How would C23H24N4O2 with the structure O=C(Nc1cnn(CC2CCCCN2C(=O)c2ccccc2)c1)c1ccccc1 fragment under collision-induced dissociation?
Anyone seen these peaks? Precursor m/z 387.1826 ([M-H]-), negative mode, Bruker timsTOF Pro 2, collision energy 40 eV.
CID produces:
# > 30 %
108.021 [C4H2N3O-],185.059,387.184 [C23H23N4O2-]
# 5–30 %
120.045 [C7H6NO-],158.048 [C9H6N2O-],186.068 [C10H8N3O-],198.067 [C11H8N3O-],201.115 [C11H13N4-],231.089 [C11H11N4O2-]
# ≤ 5 %
144.044 [C9H6NO-]
Ion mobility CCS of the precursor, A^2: 198.3
